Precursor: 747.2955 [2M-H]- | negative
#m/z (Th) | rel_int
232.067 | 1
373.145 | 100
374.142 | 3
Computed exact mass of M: 374.1512. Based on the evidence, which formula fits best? C16H26N2O6S. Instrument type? Bruker timsTOF Pro 2. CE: 40 eV. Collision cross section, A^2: 260.2.
